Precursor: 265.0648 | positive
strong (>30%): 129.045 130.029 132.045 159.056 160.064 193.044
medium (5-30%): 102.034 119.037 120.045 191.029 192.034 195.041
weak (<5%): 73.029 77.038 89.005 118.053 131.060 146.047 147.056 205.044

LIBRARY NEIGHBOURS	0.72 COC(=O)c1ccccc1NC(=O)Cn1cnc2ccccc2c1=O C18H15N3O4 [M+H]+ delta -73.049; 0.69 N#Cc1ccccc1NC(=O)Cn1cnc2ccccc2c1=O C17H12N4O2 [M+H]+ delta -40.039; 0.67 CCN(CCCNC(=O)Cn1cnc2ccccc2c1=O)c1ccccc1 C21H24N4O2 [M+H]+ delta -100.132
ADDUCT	[M+H]+
FORMULA	C12H12N2O3S
FRAGMENTS	193.044 C9H9N2OS+; 160.064 C9H8N2O+; 159.056 C9H7N2O+
SMILES	O=C(O)CCSCc1nc2ccccc2c(=O)[nH]1
INSTRUMENT	Bruker timsTOF Pro 2
COLLISION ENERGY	40 eV
CCS	154.7
